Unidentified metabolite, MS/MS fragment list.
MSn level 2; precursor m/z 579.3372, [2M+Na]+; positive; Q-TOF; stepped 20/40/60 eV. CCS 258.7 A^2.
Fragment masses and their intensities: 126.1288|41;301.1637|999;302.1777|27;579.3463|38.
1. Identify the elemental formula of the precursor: C28H44N8NaO4+
2. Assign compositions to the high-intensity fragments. 301.1637 C14H22N4NaO2+, 126.1288 C8H16N+
3. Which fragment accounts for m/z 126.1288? C8H16N+
4. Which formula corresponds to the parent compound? C14H22N4O2
5. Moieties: amide; methoxy; tertiary amine; pyrrolidine; pyrimidine
6. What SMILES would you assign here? CCCN1CCCC1CNC(=O)c1ncc(OC)cn1
